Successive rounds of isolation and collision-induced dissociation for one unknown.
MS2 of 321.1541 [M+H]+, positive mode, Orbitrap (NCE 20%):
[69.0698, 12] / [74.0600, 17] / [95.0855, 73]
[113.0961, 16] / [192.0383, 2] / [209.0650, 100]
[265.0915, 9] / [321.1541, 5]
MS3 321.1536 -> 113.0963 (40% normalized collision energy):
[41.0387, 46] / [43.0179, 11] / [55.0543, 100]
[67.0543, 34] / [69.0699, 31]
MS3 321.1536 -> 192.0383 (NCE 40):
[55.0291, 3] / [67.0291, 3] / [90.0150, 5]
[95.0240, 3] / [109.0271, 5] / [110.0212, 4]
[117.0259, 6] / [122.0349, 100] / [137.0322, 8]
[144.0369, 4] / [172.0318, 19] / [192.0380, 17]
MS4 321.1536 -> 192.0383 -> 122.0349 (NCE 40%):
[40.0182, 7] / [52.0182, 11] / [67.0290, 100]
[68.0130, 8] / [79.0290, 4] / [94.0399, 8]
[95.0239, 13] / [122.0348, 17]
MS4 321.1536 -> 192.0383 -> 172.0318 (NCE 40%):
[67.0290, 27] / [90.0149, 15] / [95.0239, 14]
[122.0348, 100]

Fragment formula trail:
C13H20F3N4O2+ -(C6H7F3N4O)-> C7H13O+
C13H20F3N4O2+ -(C7H15NO)-> C6H5F3N3O+ -(CHF3)-> C5H4N3O+
C13H20F3N4O2+ -(C7H15NO)-> C6H5F3N3O+ -(FH)-> C6H4F2N3O+
FORMULA: C13H19F3N4O2
SMILES: CC1(C)CC(NC(=O)Nc2cnn(CC(F)(F)F)c2)CCO1
